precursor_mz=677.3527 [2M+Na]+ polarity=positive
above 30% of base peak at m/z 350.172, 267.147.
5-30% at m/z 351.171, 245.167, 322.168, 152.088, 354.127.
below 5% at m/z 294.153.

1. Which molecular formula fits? C16H21N7O
2. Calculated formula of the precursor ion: C32H42N14NaO2+
3. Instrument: Bruker timsTOF Pro 2
4. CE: 40 eV
5. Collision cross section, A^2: 245.9
